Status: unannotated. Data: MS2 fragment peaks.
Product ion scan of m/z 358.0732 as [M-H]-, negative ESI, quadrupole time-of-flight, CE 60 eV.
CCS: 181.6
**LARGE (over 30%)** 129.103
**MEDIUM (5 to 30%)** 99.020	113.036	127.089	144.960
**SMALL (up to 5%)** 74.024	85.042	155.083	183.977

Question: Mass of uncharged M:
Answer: 359.0803
Question: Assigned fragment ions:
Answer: 144.960 C6H3Cl2-, 129.103 C6H13N2O-, 127.089 C6H11N2O-, 113.036 C4H5N2O2-, 99.020 C3H3N2O2-
Question: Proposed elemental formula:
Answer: C15H19Cl2N3O3
Question: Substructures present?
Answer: amide; benzene ring; aryl chloride
Question: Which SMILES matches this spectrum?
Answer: C(=O)(CNC(=O)c1ccc(Cl)c(Cl)c1)NCC(=O)NC(C)(C)C
Question: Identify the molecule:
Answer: N-tert-butyl-2-{2-[(3,4-dichlorophenyl)formamido]acetamido}acetamide
